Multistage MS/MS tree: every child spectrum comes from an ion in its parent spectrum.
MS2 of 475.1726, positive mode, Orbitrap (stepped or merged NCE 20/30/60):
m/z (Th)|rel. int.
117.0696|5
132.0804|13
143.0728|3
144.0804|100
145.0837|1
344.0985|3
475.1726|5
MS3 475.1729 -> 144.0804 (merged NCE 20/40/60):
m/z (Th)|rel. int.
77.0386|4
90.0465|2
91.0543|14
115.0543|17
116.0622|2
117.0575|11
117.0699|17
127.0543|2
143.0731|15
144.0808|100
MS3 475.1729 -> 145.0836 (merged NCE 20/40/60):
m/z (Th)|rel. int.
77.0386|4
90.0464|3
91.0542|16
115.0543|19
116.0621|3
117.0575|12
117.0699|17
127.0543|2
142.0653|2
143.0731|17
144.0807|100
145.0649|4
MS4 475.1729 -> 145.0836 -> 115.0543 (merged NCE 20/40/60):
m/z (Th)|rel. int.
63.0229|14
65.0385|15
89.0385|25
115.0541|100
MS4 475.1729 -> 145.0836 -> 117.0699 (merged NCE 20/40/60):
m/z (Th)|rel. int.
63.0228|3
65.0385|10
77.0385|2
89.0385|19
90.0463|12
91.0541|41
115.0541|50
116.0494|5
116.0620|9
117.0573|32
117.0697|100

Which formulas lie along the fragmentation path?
C24H31N2O4S2+ -(C14H21NO4S2)-> C10H10N+
{"adduct": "[M+H]+", "formula": "C24H30N2O4S2", "smiles": "CC(C)(C)c1ccc(S(=O)(=O)C2CS(=O)(=O)CC2NCCc2c[nH]c3ccccc23)cc1"}
